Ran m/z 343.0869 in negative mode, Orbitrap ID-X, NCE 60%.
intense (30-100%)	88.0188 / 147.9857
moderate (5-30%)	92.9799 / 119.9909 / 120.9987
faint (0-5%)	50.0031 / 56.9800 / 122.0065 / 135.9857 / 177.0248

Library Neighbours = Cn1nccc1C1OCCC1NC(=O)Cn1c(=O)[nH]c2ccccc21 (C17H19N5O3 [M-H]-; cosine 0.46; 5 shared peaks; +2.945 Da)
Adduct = [M-H]-
Candidate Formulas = C16H16N4O3S (-0.4 ppm), C13H20ClF3N2OS (+1.4 ppm), C16H14ClFN6 (-3.1 ppm), C16H19ClF2N2S (+4.7 ppm); 44 CHNOPSFCl formulas within 5 ppm
Formula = C16H16N4O3S
Fragments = 147.9857 C7H2NOS-; 120.9987 C6H3NS-; 119.9909 C6H2NS-
Rdbe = 11
Groups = carboxylic acid, amide, thiophene, pyrazole
Smiles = Cn1nccc1CN(C(=O)c1cc2scc(C(=O)O)c2[nH]1)C1CC1
